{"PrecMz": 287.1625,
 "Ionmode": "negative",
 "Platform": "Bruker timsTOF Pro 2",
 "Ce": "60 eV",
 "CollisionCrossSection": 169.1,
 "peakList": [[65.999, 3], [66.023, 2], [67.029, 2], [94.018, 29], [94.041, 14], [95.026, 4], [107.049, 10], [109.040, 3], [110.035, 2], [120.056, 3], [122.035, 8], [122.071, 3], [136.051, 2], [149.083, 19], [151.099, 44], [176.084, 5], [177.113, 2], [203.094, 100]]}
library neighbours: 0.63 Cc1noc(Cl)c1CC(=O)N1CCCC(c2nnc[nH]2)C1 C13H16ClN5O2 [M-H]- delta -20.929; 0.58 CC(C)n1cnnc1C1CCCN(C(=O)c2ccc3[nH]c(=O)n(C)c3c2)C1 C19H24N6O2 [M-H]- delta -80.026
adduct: [M-H]-
candidate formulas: C14H20N6O (-0.3 ppm), C16H23F3O (-1.1 ppm), C14H28N2S2 (+1.3 ppm); 15 CHNOPSFCl formulas within 10 ppm
formula: C14H20N6O
smiles: CC(C)n1cnnc1C1CCN(C(=O)c2cn[nH]c2)CC1
